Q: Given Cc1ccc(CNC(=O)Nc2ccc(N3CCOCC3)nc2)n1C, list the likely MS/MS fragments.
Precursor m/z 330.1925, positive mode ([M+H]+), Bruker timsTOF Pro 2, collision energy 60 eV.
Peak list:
108.081:999 119.024:340 134.072:121 135.056:104 136.087:162 160.051:132 162.067:909 206.093:172
Ion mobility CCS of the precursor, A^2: 183.7
